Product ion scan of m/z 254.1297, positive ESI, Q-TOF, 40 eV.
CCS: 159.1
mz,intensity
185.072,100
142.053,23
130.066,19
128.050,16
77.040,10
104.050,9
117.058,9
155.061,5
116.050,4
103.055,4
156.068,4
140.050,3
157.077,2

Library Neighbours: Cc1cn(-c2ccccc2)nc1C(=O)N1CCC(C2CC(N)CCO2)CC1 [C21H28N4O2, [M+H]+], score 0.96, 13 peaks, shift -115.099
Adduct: [M+H]+
Neutral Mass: 253.1215
Formula: C15H15N3O
Fragments: 185.072 C11H9N2O+; 155.061 C10H7N2+; 142.053 C9H6N2+; 128.050 C9H6N+; 77.040 C6H5+
Name: N,4-dimethyl-1-phenyl-N-(prop-2-yn-1-yl)-1H-pyrazole-3-carboxamide
Smiles: C#CCN(C)C(=O)c1nn(-c2ccccc2)cc1C
